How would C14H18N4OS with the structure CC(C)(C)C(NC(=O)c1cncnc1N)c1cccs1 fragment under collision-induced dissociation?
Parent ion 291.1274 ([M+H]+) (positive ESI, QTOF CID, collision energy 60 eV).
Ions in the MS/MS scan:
s [30-100%]: 97.0111 [C5H5S+], 111.0269 | m [5-30%]: 77.0396, 91.0548, 123.0272 | w [0-5%]: 67.0556 [C5H7+], 85.0115 [C4H5S+], 95.0247, 105.0704, 122.0358 [C5H4N3O+], 125.0419, 137.0430 [C8H9S+], 138.0498 [C8H10S+]
CCS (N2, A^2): 171.7
